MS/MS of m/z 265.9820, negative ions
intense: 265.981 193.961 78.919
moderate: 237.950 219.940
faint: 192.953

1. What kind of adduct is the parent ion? [M-H]-
2. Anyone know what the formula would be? C11H10BrNO2
3. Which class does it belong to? Organoheterocyclic compounds / Indoles and derivatives
4. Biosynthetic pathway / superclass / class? Alkaloids / Tryptophan alkaloids
5. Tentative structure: CCOC(=O)c1c[nH]c2cc(Br)ccc12
6. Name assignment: ethyl 6-bromo-1H-indole-3-carboxylate
7. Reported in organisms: Iotrochota purpurea
8. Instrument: Orbitrap ID-X, MSn scans merged into one pseudo-MS2
9. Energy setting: merged NCE 20/40/45/60
